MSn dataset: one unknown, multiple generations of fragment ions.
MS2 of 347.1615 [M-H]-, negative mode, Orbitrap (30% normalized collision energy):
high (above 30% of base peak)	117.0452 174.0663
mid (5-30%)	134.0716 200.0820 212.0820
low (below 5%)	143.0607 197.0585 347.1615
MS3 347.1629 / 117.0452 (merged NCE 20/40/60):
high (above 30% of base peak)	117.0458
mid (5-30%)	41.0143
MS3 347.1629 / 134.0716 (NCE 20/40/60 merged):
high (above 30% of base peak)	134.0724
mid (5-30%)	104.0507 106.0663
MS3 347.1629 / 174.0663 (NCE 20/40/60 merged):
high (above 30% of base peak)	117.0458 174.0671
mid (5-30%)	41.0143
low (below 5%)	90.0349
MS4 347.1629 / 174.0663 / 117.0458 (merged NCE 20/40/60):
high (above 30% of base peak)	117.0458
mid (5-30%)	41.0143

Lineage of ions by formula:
C19H19N6O-, minus C12H14N4O gives C7H5N2-
C19H19N6O-, minus C12H11N3O gives C7H8N3-
C19H19N6O-, minus C10H11N3 gives C9H8N3O-, minus C2H3NO gives C7H5N2-
Q: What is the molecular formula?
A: C19H20N6O
Q: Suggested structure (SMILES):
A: CN(C(=O)c1n[nH]c2ccccc12)C1CN(c2cc3c(nn2)CCC3)C1
